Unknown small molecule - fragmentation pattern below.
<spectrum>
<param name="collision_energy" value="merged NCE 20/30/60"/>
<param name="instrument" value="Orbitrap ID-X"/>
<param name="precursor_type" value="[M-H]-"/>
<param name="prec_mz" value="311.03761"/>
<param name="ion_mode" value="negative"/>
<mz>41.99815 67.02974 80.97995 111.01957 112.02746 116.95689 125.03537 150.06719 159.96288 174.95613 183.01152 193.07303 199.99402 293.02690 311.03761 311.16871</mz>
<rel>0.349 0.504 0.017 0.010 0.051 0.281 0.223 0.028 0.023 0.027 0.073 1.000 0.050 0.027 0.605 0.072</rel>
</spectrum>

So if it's [M-H]-, the molecule itself is 311.03761 + 1.0073 = 312.0449 Da.
Mass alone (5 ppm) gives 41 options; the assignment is C12H13ClN4O2S, error +0.4 ppm, RDBE 8.
Breaking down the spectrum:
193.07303 C8H9N4O2-, loss of C4H3ClS
125.03537 C5H5N2O2-, loss of C7H7ClN2S
116.95689 C4H2ClS-, loss of C8H10N4O2
67.02974 C3H3N2-, loss of C9H9ClN2O2S
41.99815 CNO-, loss of C11H12ClN3OS; cyanate
For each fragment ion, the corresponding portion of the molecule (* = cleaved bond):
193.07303 *C(=O)NC(C)(Cn1cccn1)C(N)=O
125.03537 *CC(C)(NC(*)=O)C(N)=O
116.95689 *c1cscc1Cl
67.02974 *n1cccn1
Conclusion: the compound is CC(Cn1cccn1)(NC(=O)c1cscc1Cl)C(N)=O, formula C12H13ClN4O2S.
